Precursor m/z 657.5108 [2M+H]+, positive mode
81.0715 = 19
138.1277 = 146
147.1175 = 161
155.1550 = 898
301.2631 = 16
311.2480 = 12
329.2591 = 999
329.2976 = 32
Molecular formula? C21H32N2O. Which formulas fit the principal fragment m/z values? 329.2591 C21H33N2O+; 155.1550 C9H19N2+; 147.1175 C11H15+. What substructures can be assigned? amide, secondary amine, benzene ring, piperidine, pyrrolidine. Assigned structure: C1CC(C2CCNC2)CCN1C(=O)Cc1ccc(CC(C)C)cc1. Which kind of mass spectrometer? Bruker timsTOF Pro 2. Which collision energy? 60 eV. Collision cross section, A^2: 263.1.
